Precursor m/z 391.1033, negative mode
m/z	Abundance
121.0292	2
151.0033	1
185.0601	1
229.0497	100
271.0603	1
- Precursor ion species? [M-H]-
- Monoisotopic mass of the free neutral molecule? 392.1107
- Formula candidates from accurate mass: C19H20O9 (-0.4 ppm), C10H22F2N6O4S2 (-1.6 ppm), C15H28Cl2FO4P (+5.0 ppm); 85 CHNOPSFCl formulas within 5 ppm
- Give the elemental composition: C19H20O9
- Which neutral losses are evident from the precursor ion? C6H10O5 (an anhydrohexose) to 229.0497
- How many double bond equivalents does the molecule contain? 10
- So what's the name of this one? garcimangosone D
- Identify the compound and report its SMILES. OCC1OC(Oc2cc(O)cc(O)c2C(=O)c2ccccc2)C(O)C(O)C1O
- Producer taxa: Asemeia floribunda, Hypericum thasium, Hypericum sampsonii
- MS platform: Orbitrap ID-X
- Which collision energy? NCE 30
